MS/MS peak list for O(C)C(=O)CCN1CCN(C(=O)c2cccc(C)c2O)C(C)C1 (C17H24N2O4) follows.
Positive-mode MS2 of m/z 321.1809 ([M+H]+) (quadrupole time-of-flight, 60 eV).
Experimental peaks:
135.0444 999
77.0392 876
79.0547 515
98.0844 411
113.1077 385
107.0497 307
70.0657 115
84.0813 56
72.0817 30
Ion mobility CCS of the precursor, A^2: 180.6
